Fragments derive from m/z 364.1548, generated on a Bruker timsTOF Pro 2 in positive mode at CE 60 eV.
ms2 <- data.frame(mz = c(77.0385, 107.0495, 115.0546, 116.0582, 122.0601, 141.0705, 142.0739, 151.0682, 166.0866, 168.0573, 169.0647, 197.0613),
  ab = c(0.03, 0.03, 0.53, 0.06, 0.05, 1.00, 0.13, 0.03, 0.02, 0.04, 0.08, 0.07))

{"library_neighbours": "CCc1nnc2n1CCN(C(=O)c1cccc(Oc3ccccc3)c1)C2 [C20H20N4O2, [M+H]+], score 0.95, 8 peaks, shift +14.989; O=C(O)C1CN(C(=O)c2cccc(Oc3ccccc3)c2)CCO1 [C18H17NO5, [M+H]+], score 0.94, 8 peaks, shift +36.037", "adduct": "[M+H]+", "candidate_formulas": "C22H21NO4 (+1.3 ppm), C12H28ClFN3O4P (-4.1 ppm), C13H27ClFNO7 (+4.2 ppm), C12H22ClF4N5O (+7.2 ppm), C10H18F5N7O2 (+9.1 ppm); 78 CHNOPSFCl formulas within 10 ppm", "formula": "C22H21NO4", "groups": "amide; methoxy; benzene ring", "smiles": "c1(OC)cc(NC(=O)c2cccc(Oc3ccccc3)c2)c(C)cc1OC", "name": "N-(4,5-dimethoxy-2-methylphenyl)-3-phenoxybenzamide"}
